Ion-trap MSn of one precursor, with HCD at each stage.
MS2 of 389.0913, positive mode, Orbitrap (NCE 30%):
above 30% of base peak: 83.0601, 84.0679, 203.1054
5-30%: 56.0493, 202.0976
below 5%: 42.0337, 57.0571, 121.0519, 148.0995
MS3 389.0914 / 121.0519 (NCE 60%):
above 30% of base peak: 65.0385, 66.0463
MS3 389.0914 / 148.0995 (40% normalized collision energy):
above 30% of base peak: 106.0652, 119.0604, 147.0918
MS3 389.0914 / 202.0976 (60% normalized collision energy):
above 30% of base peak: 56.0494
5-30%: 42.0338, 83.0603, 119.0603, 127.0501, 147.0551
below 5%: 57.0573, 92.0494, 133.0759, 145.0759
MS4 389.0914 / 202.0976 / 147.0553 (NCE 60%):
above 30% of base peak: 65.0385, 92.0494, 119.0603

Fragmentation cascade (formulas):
C17H17N4O5S+, minus C6H5NO4S gives C11H12N3O+, minus C3H5N gives C8H7N2O+
Q: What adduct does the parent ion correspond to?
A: [M+H]+
Q: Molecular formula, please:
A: C17H16N4O5S
Q: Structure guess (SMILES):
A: Cc1c(NS(=O)(=O)c2ccccc2[N+](=O)[O-])c(=O)n(-c2ccccc2)n1C
